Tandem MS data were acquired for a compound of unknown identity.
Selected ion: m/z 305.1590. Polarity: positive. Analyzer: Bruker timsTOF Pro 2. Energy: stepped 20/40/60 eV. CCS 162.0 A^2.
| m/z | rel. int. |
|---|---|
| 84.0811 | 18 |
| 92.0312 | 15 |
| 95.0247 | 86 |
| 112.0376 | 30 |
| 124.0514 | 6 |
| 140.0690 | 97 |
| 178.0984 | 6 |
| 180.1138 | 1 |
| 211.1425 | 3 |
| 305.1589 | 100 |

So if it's [M+H]+, the molecule itself is 305.1590 - 1.0073 = 304.1517 Da.
23 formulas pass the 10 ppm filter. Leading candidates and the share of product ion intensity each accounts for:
C10H20F4N4O2 -1.7 ppm, 100%
C13H19F3N4O +2.1 ppm, 100%
C9H21N8O2P -2.6 ppm, 100%
C15H20N4O3 -6.0 ppm, 100%
C12H21FN4O4 -9.7 ppm, 100%
Coverage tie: C13H19F3N4O and C15H20N4O3. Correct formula C13H19F3N4O, mass error +2.1 ppm, RDBE 5.
Main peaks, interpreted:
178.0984 C9H12N3O+, loss of C4H8F3N
140.0690 C5H9F3N+, loss of C8H11N3O
124.0514 C5H6N3O+, loss of C8H14F3N
112.0376 C3H5F3N+, loss of C10H15N3O
95.0247 C4H3N2O+, loss of C9H17F3N2
92.0312 C3H4F2N+, loss of C10H16FN3O
84.0811 C5H10N+, loss of C8H10F3N3O
Which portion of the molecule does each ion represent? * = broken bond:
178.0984 *CC1CCN(C(=O)c2cc[nH]n2)C1
140.0690 *CN(CC)CC(F)(F)F
95.0247 *C(=O)c1cc[nH]n1
84.0811 *CC1CCN(*)C1
We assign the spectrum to ethyl({[1-(1H-pyrazole-3-carbonyl)pyrrolidin-3-yl]methyl})(2,2,2-trifluoroethyl)amine, formula C13H19F3N4O, SMILES CCN(CC1CCN(C(=O)c2cc[nH]n2)C1)CC(F)(F)F.
